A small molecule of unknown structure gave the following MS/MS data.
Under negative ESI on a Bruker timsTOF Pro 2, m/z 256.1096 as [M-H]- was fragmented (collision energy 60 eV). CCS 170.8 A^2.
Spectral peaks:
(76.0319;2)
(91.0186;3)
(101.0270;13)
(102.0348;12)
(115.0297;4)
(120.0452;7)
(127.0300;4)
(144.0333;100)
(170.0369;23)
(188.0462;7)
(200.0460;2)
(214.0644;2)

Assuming [M-H]-, subtracting the adduct gives 256.1096 + 1.0073 = 257.1169 Da for the neutral.
10 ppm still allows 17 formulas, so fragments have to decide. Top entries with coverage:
C14H15N3O2 +1.7 ppm, 99%
C11H16FN3O3 -2.7 ppm, 89%
C9H16ClN7 +5.1 ppm, 93%
Scoring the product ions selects C14H15N3O2 (mass error +1.7 ppm, RDBE 9).
The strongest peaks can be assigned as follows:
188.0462 C9H6N3O2-, loss of C5H8
170.0369 C9H4N3O-, loss of C5H10O
144.0333 C8H4N2O-, loss of C6H10NO
127.0300 C8H3N2-, loss of C6H11NO2
120.0452 C7H6NO-, loss of C7H8N2O
115.0297 C7H3N2-, loss of C7H11NO2
102.0348 C7H4N-, loss of C7H10N2O2
101.0270 C7H3N-, loss of C7H11N2O2
Substructure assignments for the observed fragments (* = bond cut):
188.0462 *NC(=O)c1ccc(-c2ncno2)cc1
144.0333 *c1ccc(-c2ncno2)cc1
120.0452 *NC(=O)c1ccc(*)cc1
Annotation: n1cnc(-c2ccc(C(=O)NC3CCCC3)cc2)o1, C14H15N3O2
